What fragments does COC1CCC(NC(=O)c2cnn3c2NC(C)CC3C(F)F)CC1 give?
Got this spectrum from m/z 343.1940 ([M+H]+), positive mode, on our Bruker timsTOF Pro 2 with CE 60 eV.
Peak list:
79.0547 ... 85 = C6H7+
81.0702 ... 152 = C6H9+
94.0404 ... 229 = C4H4N3+
108.0450 ... 75
110.0718 ... 104 = C5H8N3+
135.0670 ... 102 = C6H7N4+
136.0510 ... 1000 = C6H6N3O+
214.0800 ... 224 = C9H10F2N3O+
CCS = 186.3
